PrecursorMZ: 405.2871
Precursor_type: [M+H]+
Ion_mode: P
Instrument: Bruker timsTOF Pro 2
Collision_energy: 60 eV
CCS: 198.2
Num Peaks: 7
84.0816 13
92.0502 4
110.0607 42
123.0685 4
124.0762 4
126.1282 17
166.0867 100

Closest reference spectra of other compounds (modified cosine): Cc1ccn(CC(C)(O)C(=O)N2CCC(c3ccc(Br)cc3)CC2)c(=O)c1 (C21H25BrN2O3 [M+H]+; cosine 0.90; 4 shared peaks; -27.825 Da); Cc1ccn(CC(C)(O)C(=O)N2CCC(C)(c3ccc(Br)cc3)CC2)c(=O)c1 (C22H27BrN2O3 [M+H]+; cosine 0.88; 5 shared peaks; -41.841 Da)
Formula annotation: C22H36N4O3
Do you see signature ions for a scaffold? 84.0816 = tetrahydropyridinium (piperidine type)
Functional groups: amide, alcohol, tertiary amine, pyridine, piperidine, piperazine
Identify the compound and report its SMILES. Cc1ccn(CC(C)(O)C(=O)N2CCN(C3CCN(C(C)C)CC3)CC2)c(=O)c1
